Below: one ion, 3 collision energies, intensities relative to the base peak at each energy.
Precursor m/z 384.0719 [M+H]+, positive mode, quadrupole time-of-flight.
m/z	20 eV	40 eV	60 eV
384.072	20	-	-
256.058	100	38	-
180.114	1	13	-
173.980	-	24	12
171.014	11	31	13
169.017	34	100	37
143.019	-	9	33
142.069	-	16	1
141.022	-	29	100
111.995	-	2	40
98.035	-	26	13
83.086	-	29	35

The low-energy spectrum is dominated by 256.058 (C10H14N3OS2+), the high-energy spectrum by 141.022 (C6H6ClN2+).
1. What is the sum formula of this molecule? C15H18ClN5OS2
2. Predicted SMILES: O=C(CSc1nnc(NC2CCCCC2)s1)Nc1ccc(Cl)cn1
3. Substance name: N-(5-chloropyridin-2-yl)-2-{[5-(cyclohexylamino)-1,3,4-thiadiazol-2-yl]sulfanyl}acetamide
